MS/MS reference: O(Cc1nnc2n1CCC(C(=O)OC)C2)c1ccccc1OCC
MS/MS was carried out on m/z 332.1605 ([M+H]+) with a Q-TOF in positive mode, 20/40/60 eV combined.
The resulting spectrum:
(78.034,2)|(95.061,3)|(134.072,28)|(136.088,93)|(180.078,6)|(194.093,32)|(195.101,100)|(286.119,4)|(303.122,3)|(332.161,93)
Collision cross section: 177.2
